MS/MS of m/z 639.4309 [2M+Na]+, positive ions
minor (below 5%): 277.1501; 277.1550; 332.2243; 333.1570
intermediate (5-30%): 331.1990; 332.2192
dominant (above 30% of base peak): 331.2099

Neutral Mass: 308.2212
Formula: C16H28N4O2
Fragments: 331.2099 C16H28N4NaO2+
Instrument: Bruker timsTOF Pro 2
Collision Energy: 20 eV
Ccs: 258.4
